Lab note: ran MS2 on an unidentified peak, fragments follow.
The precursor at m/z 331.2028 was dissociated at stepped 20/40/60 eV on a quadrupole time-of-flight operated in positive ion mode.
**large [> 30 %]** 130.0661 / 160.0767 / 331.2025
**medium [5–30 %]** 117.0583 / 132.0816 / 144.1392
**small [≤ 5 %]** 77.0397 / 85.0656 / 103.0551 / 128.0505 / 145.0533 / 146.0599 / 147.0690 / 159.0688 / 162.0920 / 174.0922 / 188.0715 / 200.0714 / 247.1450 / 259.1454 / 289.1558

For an [M+H]+ ion, the uncharged species has mass 331.2028 - 1.0073 = 330.1955 Da.
Got 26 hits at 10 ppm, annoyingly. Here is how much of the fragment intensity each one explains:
C10H28FN6O3P +3.2 ppm, 40%
C19H26N2O3 +3.6 ppm, 99%
C9H24F2N8O3 +4.8 ppm, 69%
C16H28ClFN4 -9.5 ppm, 56%
Fragment-based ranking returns C19H26N2O3; error = +3.6 ppm, RDBE = 8.
Working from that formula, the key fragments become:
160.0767 C10H10NO+, loss of C9H17NO2
144.1392 C8H18NO+, loss of C11H9NO2
132.0816 C9H10N+, loss of C10H17NO3
130.0661 C9H8N+, loss of C10H19NO3; indolylmethyl (quinolinium)
117.0583 C8H7N+, loss of C11H20NO3
Cleavage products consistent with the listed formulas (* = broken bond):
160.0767 *Cc1c[nH]c2cccc(OC)c12
144.1392 *N(C(C)C)C1CCOCC1
132.0816 *Cc1c[nH]c2cccc(*)c12
130.0661 *Cc1c[nH]c2cccc(*)c12
Structure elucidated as [nH]1cc(CC(=O)N(C(C)C)C2CCOCC2)c2c(OC)cccc12; its formula is C19H26N2O3.
